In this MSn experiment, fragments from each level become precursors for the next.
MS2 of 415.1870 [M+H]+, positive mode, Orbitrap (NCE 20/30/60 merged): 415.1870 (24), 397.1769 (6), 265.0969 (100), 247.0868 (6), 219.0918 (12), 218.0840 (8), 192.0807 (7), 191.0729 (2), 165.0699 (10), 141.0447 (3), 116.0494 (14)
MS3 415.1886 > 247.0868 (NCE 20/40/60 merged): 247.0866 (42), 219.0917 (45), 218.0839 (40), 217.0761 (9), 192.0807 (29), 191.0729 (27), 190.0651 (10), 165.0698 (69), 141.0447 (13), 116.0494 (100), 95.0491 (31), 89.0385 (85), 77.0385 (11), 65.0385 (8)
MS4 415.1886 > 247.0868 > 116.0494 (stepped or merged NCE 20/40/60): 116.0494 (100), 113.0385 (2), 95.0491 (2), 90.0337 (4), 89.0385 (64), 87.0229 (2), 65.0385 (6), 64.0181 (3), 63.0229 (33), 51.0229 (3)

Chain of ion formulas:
C23H23N6O2+ -(C7H12N4O)-> C16H11N2O+
{"formula": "C23H22N6O2", "smiles": "CN(C)C(=O)Cn1ccc(NC(=O)c2cc(-c3ccccc3)n(-c3ccccc3)n2)n1"}
